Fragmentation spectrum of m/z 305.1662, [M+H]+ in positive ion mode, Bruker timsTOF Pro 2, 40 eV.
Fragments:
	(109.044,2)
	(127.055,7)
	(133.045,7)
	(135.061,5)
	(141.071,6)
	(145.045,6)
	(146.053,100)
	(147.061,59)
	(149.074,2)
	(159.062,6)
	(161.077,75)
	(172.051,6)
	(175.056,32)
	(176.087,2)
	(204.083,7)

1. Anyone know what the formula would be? C17H21FN2O2
2. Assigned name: 4-(4-fluorophenyl)-N-[(oxolan-2-yl)methyl]-1,2,3,6-tetrahydropyridine-1-carboxamide
3. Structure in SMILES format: O=C(NCC1CCCO1)N1CC=C(c2ccc(F)cc2)CC1
